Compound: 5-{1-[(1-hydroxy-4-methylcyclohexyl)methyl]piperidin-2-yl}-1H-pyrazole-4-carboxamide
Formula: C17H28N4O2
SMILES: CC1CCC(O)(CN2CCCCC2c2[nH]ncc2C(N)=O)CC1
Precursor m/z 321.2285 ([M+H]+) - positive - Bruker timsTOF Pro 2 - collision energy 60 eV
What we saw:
|Peak m/z|RelativeIntensity|Annotation|
|:---|:---|:---|
|67.055|17.5|C5H7+|
|77.039|20.2|C6H5+|
|79.055|34.4|C6H7+|
|80.050|23.9|C5H6N+|
|81.046|21.4|C4H5N2+|
|81.071|15.7|C6H9+|
|84.082|14.2|C5H10N+|
|106.066|65.0|C7H8N+|
|107.063|23.2||
|109.102|22.7|C8H13+|
|116.050|29.3|C8H6N+|
|117.053|15.0||
|118.053|20.5|C7H6N2+|
|119.061|20.4|C7H7N2+|
|132.069|14.3|C8H8N2+|
|133.040|20.9|C7H5N2O+|
|133.077|73.5|C8H9N2+|
|135.093|30.9|C8H11N2+|
|161.072|100.0|C9H9N2O+|
|176.083|17.2|C9H10N3O+|
